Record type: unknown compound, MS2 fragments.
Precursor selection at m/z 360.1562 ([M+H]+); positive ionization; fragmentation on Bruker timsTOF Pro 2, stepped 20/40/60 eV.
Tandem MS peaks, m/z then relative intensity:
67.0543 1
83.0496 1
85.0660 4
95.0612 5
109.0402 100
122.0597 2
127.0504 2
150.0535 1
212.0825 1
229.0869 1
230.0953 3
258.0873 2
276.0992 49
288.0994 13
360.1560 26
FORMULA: C18H21N3O5
RDBE: 10
SMILES: C(=O)(O)COc1cccc(NC(=O)c2cc(C)nn2C2CCOCC2)c1
NAME: 2-{3-[3-methyl-1-(oxan-4-yl)-1H-pyrazole-5-amido]phenoxy}acetic acid
